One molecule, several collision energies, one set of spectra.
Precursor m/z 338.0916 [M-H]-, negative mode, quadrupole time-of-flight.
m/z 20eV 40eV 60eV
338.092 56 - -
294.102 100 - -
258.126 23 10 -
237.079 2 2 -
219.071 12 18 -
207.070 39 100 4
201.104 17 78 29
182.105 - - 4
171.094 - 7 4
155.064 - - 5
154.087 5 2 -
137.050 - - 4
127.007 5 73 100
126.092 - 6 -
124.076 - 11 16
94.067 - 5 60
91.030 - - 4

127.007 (C5H4ClN2-) becomes the base peak at high energy, while 294.102 (C14H17ClN3O2-) holds that role at low energy.
Fragment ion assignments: 294.102 C14H17ClN3O2-, 258.126 C14H16N3O2-, 219.071 C12H12ClN2-, 207.070 C11H12ClN2-, 201.104 C12H13N2O-, 127.007 C5H4ClN2-, 124.076 C7H10NO-, 94.067 C6H8N-. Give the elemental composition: C15H18ClN3O4. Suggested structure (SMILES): CNC(=O)C12CCOCC1CN(c1ncc(C(=O)O)cc1Cl)C2. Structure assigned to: 6-[(3aR,7aR)-7a-(methylcarbamoyl)-octahydropyrano[3,4-c]pyrrol-2-yl]-5-chloropyridine-3-carboxylic acid.
